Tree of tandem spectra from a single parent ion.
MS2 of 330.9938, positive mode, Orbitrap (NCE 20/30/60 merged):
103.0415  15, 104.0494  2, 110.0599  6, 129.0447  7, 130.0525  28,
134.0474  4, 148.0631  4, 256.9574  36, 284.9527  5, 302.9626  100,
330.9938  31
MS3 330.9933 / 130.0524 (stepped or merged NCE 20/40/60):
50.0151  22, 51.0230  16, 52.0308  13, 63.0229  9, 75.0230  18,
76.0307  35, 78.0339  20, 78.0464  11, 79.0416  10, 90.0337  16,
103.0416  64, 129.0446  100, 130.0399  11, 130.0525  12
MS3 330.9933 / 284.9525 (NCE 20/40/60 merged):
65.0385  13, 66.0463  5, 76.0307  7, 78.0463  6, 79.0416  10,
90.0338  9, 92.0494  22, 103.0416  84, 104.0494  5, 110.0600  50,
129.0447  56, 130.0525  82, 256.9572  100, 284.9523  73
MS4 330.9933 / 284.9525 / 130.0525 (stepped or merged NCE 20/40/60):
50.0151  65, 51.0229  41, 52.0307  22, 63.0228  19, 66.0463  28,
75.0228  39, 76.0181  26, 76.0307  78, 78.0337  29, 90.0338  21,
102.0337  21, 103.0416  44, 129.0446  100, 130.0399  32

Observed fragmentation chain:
C11H12IN2O2+, minus C3H6IO2 gives C8H6N2+
C11H12IN2O2+, minus C2H6O gives C9H6IN2O+, minus CIO gives C8H6N2+
{"adduct": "[M+H]+", "formula": "C11H11IN2O2", "smiles": "CCOC(=O)c1nc2cc(C)ccn2c1I"}
